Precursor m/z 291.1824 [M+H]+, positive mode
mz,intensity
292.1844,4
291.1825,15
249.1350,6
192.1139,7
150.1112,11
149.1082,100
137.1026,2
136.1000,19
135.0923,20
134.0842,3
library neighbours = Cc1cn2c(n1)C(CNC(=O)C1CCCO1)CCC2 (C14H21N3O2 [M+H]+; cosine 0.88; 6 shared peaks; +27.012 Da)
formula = C15H22N4O2
fragments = 249.1350 C12H17N4O2+, 192.1139 C10H14N3O+, 149.1082 C9H13N2+, 136.1000 C8H12N2+, 135.0923 C8H11N2+
neutral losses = C3H6 (propene) to 249.1350
groups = imide; urea; imidazole
smiles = Cc1cn2c(n1)C(CN1C(=O)CN(C(C)C)C1=O)CCC2
name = 3-({2-methyl-5H,6H,7H,8H-imidazo[1,2-a]pyridin-8-yl}methyl)-1-(propan-2-yl)imidazolidine-2,4-dione
instrument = Bruker timsTOF Pro 2
collision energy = 40 eV
ccs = 168.5
